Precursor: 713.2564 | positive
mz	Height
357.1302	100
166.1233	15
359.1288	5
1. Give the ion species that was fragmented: [2M+H]+
2. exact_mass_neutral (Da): 356.1228
3. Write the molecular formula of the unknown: C16H24N2O3S2
4. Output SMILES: CS(=O)(=O)c1ccc(CNC(=O)N2CCC(C3CCCC3)C2)s1
5. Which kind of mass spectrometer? Bruker timsTOF Pro 2
6. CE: 40 eV
7. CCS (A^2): 252.3
